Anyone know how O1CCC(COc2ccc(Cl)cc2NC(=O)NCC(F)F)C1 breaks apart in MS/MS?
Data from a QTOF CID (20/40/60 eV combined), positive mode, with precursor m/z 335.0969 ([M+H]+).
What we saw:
> 30 %:
82.047 / 170.001 / 210.069 / 228.079
5–30 %:
85.065 / 144.022 / 156.022 / 168.021
Ion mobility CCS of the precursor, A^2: 167.7
